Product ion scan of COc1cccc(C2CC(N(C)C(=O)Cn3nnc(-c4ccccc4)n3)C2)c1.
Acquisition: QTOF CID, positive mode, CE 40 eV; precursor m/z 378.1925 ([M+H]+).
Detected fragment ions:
dominant [> 30 %]: 161.0965 [C11H13O+]
intermediate [5–30 %]: 91.0550 [C7H7+], 105.0706 [C8H9+], 107.0497 [C7H7O+], 119.0499 [C8H7O+], 121.0654 [C8H9O+], 127.0545 [C10H7+], 128.0623 [C10H8+], 129.0703 [C10H9+], 131.0858 [C10H11+], 133.0676, 134.0730, 144.0575 [C8H6N3+], 146.0731, 149.0965 [C10H13O+], 159.0811 [C11H11O+]
minor [≤ 5 %]: 98.0607 [C5H8NO+], 190.1234 [C12H16NO+], 204.1394 [C13H18NO+]
CCS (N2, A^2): 198.1
